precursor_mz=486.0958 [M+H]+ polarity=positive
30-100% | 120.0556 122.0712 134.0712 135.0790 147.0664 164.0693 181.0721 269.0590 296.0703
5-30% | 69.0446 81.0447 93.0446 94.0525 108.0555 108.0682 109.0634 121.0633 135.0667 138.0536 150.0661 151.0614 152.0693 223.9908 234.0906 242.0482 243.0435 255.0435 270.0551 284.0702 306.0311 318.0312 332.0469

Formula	C20H17Cl2N9O2
Fragments	181.0721 C7H9N4O2+; 147.0664 C7H7N4+; 135.0790 C7H9N3+; 134.0712 C7H8N3+; 122.0712 C6H8N3+
Class	Pyrimidines and pyrimidine derivatives
Smiles	Nc1nc(NCCNc2ncc(-n3ccnc3)c(-c3ccc(Cl)cc3Cl)n2)ccc1[N+](=O)[O-]
Instrument	Orbitrap ID-X
Collision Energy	60% (normalized)
